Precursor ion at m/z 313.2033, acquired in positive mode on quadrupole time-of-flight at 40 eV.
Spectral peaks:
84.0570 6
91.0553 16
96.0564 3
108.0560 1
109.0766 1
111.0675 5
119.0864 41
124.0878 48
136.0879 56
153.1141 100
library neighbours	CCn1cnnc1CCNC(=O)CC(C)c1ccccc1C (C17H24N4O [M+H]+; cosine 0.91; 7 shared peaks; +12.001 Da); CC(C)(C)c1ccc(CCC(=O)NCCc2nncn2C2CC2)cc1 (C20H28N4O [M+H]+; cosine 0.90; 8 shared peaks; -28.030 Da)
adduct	[M+H]+
neutral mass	312.1950
candidate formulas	C17H29ClN2O (-2.6 ppm), C18H24N4O (+3.2 ppm), C13H24F4N4 (+7.4 ppm); 18 CHNOPSFCl formulas within 10 ppm
formula	C18H24N4O
smiles	CC(C)(CC(=O)NCCc1nncn1C1CC1)c1ccccc1
